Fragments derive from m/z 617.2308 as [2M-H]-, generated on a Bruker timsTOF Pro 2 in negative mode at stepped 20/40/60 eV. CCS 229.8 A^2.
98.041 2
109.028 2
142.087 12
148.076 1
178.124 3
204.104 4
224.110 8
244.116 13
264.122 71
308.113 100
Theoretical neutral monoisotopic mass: 309.1188
Molecular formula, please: C13H18F3NO4
Which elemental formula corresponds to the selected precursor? C26H35F6N2O8-
Annotate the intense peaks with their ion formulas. 224.110 C12H15FNO2-; 178.124 C11H16NO-; 142.087 C7H12NO2-
Suggested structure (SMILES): CC1(C(=O)N2CCC(C(=O)O)(C(F)(F)F)C2)CCCOC1
Compound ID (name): 1-(3-methyloxane-3-carbonyl)-3-(trifluoromethyl)pyrrolidine-3-carboxylic acid
